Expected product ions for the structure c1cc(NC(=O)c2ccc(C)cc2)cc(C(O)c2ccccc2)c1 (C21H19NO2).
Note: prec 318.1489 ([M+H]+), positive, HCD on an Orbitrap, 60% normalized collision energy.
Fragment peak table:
# S (above 30% of base peak)
110.0595 / 119.0486
# M (5-30%)
55.0539 / 68.0490 / 81.0330 / 82.0648 / 83.0725 / 91.0537 / 92.0491 / 93.0569 / 94.0646 / 109.0642 / 144.0804 / 165.0694
